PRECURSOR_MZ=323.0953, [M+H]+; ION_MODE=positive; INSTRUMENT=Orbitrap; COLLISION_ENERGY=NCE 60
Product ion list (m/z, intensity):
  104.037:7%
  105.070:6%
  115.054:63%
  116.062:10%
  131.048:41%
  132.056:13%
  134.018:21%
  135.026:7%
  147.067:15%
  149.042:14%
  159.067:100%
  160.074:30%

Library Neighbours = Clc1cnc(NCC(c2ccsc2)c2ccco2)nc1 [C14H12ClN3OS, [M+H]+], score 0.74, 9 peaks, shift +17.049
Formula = C17H14N4OS
Precursor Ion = C17H15N4OS+
Fragments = 160.074 C8H8N4+, 159.067 C8H7N4+, 131.048 C7H5N3+
Groups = pyridine, furan, thiophene, pyrimidine
Smiles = c1coc(C(CNc2ncnc3ncccc23)c2ccsc2)c1
